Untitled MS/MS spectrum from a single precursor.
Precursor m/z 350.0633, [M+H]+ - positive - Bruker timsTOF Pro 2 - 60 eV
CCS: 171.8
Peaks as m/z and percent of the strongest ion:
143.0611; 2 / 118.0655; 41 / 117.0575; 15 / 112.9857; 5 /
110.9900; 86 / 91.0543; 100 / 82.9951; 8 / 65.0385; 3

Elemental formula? C15H15N3O3S2. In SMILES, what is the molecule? CS(=O)(=O)Cc1ccccc1NCc1noc(-c2cccs2)n1.
